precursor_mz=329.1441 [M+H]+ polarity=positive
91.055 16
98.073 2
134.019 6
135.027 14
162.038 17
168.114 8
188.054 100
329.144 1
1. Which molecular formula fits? C17H20N4OS
2. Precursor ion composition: C17H21N4OS+
3. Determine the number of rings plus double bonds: 10
4. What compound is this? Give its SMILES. CC(C)c1nc(CNC(C)c2nc(-c3ccccc3)cs2)no1
5. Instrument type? Bruker timsTOF Pro 2
6. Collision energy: 20/40/60 eV combined
7. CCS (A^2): 177.0
